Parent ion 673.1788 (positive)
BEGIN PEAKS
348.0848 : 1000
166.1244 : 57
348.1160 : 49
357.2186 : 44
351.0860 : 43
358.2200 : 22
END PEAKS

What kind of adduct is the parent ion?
[2M+Na]+
What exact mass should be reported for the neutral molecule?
325.0950
Q: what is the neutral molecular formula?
C18H15NO5
Ion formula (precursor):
C36H30N2NaO10+
Which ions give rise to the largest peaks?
348.0848 C18H15NNaO5+
Which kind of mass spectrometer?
Bruker timsTOF Pro 2
Collision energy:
40 eV
Collision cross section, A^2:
263.1
